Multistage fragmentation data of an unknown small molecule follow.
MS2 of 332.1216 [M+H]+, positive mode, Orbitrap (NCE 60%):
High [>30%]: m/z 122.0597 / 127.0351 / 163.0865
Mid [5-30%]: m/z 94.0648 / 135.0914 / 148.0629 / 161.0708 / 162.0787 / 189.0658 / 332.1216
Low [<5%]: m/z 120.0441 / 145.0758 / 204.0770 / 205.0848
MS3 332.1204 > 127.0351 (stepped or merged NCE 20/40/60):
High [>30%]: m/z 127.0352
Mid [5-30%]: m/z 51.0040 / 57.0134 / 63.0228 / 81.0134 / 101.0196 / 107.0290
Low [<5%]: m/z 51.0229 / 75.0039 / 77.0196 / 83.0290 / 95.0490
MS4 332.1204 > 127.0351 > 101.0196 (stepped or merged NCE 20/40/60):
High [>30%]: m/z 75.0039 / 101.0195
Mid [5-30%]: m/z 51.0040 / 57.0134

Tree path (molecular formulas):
C17H16F2N3O2+ -(C10H11N3O2)-> C7H5F2+ -(C2H2)-> C5H3F2+
{"formula": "C17H15F2N3O2", "smiles": "Cn1ccc2c(cc(C(=O)NCc3cc(F)cc(F)c3)n2C)c1=O", "name": "N-[(3,5-DIFLUOROPHENYL)METHYL]-1,5-DIMETHYL-4-OXO-1H,4H,5H-PYRROLO[3,2-C]PYRIDINE-2-CARBOXAMIDE"}
